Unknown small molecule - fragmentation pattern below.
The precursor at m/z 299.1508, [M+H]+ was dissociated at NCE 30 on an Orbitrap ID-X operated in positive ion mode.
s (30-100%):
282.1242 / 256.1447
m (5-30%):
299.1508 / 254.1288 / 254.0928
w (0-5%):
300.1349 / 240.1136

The [M+H]+ assignment implies a neutral mass of 299.1508 - 1.0073 = 298.1435 Da.
Candidates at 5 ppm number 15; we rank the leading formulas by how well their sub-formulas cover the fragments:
C16H18N4O2 +1.8 ppm, 99%
C8H20ClFN8O +0.9 ppm, 95%
C8H22N6O4S +4.0 ppm, 49%
C16H18N4O2 accounts for the largest share of fragment intensity and is selected (+1.8 ppm, RDBE 10).
So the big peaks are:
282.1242 C16H16N3O2+, loss of ammonia (H3N)
256.1447 C15H18N3O+, loss of isocyanic acid (CHNO)
254.1288 C15H16N3O+, loss of formamide (or NH3 + CO) (CH3NO)
254.0928 C14H12N3O2+, loss of C2H7N
240.1136 C14H14N3O+, loss of C2H5NO
Each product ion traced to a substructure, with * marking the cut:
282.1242 *C(=O)N1CCCc2cc(-c3cncc(COC)c3)cnc21
256.1447 *N1CCCc2cc(-c3cncc(COC)c3)cnc21
254.1288 *N1CCCc2cc(-c3cncc(COC)c3)cnc21
240.1136 *OCc1cncc(-c2cnc3c(c2)CCCN3*)c1
Result: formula C16H18N4O2, SMILES COCc1cncc(-c2cnc3c(c2)CCCN3C(N)=O)c1
